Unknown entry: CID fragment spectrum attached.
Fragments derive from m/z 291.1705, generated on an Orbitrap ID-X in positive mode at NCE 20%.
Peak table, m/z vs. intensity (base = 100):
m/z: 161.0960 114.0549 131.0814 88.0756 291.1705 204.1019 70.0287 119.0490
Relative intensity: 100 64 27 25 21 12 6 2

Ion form [M+H]+; neutral M computed as 291.1705 - 1.0073 = 290.1632.
Exam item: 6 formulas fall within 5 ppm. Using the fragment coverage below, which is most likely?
C16H22N2O3 +0.6 ppm, 100%
C13H23FN2O4 -3.3 ppm, 52%
C10H23N6O2P +4.2 ppm, 99%
Fragment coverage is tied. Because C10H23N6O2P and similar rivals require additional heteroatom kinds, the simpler C16H22N2O3 is chosen (+0.6 ppm; RDBE 7).
Which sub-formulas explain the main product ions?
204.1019 C12H14NO2+, loss of morpholine (C4H9NO)
161.0960 C11H13O+, loss of C5H10N2O2
131.0814 C5H11N2O2+, loss of C11H12O
114.0549 C5H8NO2+, loss of C11H15NO
88.0756 C4H10NO+, loss of C12H13NO2
70.0287 C3H4NO+, loss of C13H19NO2
Pieces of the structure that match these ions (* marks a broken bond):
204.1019 *C(=O)NCC1(c2ccccc2OC)CC1
161.0960 *CC1(c2ccccc2OC)CC1
131.0814 *NC(=O)N1CCOCC1
114.0549 *C(=O)N1CCOCC1
Spectrum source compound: COc1ccccc1C1(CNC(=O)N2CCOCC2)CC1, C16H22N2O3.
Similar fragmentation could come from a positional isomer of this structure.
